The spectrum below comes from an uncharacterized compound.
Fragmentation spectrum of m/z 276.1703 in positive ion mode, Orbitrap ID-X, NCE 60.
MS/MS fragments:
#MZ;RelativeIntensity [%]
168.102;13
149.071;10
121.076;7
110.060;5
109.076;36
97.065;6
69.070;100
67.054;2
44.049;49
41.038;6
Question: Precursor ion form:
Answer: [M+H]+
Question: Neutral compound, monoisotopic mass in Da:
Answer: 275.1634
Question: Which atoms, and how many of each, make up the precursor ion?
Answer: C15H22N3O2+
Question: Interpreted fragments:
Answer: 109.076 C6H9N2+, 69.070 C5H9+, 44.049 C2H6N+
Question: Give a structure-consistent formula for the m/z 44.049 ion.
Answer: C2H6N+
Question: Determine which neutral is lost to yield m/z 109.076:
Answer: C9H13NO2
Question: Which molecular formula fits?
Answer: C15H21N3O2
Question: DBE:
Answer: 7
Question: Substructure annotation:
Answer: amide, pyridine
Question: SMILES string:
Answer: Cc1ccnc(NC(=O)CN(C)C(=O)C2CCCC2)c1
